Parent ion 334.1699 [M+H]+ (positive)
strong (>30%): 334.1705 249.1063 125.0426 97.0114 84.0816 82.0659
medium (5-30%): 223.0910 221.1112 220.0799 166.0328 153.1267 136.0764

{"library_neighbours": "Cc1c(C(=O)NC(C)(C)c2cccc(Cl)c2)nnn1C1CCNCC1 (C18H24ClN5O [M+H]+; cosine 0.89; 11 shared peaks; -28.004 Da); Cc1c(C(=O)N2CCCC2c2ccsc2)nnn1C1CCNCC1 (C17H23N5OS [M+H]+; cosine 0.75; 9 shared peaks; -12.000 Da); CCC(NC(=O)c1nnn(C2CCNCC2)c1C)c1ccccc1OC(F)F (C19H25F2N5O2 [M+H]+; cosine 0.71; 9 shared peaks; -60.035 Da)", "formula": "C16H23N5OS", "name": "5-methyl-1-(piperidin-4-yl)-N-[1-(thiophen-2-yl)propyl]-1H-1,2,3-triazole-4-carboxamide", "smiles": "CCC(NC(=O)c1nnn(C2CCNCC2)c1C)c1cccs1", "instrument": "Bruker timsTOF Pro 2", "collision_energy": "stepped 20/40/60 eV", "ccs": "194.2"}
